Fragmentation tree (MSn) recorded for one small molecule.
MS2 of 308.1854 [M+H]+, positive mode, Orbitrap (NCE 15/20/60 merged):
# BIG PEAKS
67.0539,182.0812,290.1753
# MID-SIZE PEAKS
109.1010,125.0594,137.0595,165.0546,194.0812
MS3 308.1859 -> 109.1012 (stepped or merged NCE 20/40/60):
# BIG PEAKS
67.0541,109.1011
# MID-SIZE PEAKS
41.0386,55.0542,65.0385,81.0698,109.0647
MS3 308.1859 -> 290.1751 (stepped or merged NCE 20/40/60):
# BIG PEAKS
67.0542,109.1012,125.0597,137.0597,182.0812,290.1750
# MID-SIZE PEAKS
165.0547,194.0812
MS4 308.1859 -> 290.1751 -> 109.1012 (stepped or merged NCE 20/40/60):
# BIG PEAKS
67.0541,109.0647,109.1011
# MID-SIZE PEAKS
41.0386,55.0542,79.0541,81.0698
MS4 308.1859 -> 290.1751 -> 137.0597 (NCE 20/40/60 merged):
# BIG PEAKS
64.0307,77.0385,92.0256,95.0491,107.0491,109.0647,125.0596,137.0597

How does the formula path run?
C17H26NO4+ -(C9H13NO4)-> C8H13+
C17H26NO4+ -(H2O)-> C17H24NO3+ -(C9H11NO3)-> C8H13+
C17H26NO4+ -(H2O)-> C17H24NO3+ -(C9H15NO)-> C8H9O2+
- Chemical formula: C17H25NO4
- SMILES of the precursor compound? COc1cccc(OCC(=O)NCC(O)C2CCCCC2)c1
